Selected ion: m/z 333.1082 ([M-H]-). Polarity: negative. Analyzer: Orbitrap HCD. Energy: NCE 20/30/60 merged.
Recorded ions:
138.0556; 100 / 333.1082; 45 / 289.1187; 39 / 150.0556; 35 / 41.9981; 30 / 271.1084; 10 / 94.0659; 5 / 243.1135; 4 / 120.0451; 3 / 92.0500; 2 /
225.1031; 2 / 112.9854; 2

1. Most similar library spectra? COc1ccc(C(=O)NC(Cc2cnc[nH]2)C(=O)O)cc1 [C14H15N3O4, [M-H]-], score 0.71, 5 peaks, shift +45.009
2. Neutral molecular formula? C16H18N2O6
3. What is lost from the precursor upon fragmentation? CO2 (carbon dioxide) to 289.1187
4. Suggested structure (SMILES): COc1cccc(C(=O)NC2CC(N)(C(=O)O)C3C(C(=O)O)C23)c1
